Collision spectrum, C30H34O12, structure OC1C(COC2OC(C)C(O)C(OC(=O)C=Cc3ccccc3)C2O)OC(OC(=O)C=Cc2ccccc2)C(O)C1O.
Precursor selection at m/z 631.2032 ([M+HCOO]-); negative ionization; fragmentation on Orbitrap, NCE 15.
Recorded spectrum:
{"mz": [147.0450, 189.0554, 163.0612, 205.0714, 585.1996, 335.1128, 293.1020, 101.0242], "h": [100, 7, 5, 4, 3, 3, 3, 2], "ann": ["C9H7O2-", "C11H9O3-", "C6H11O5-", "C8H13O6-", "C30H33O12-", "C17H19O7-", "C15H17O6-", "C4H5O3-"]}
